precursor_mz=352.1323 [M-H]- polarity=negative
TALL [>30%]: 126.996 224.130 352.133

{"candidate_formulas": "C18H24ClNO4 (+0.5 ppm), C13H21F2N3O6 (-0.8 ppm), C14H17F2N7O2 (-4.5 ppm), C16H23ClF3NO2 (+7.5 ppm); 66 CHNOPSFCl formulas within 10 ppm", "formula": "C18H24ClNO4", "fragments": "224.130 C12H18NO3-; 126.996 C6H4ClO-", "groups": "carboxylic acid, amide, benzene ring, piperidine, aryl chloride", "smiles": "CC(C)(CC(=O)O)CC(=O)N1CCC(Oc2ccccc2Cl)CC1", "instrument": "Bruker timsTOF Pro 2", "collision_energy": "20 eV", "ccs": "183.9"}
